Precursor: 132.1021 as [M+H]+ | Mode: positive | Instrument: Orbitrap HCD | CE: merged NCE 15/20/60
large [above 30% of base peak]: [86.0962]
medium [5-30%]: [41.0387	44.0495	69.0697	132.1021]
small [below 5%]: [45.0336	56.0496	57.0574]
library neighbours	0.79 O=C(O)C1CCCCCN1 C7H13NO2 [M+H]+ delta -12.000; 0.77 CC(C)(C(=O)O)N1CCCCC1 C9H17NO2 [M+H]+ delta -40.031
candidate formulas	C6H13NO2 (+1.5 ppm)
formula	C6H13NO2
class	Amino acids, peptides, and analogues
groups	carboxylic acid; primary amine
smiles	OC(=O)C(N)C(C)CC
name	D-Isoleucine
reported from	Caenorhabditis elegans, Homo sapiens and 17 more
